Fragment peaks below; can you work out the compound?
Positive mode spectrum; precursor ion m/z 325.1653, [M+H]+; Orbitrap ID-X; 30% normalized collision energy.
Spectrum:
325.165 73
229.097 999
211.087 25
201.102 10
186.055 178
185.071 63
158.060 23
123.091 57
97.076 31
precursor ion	C18H21N4O2+
formula	C18H20N4O2
groups	amide, methoxy, benzene ring, pyridine, pyrazole
smiles	COc1ccc2nccc(C(=O)NCCn3nc(C)cc3C)c2c1
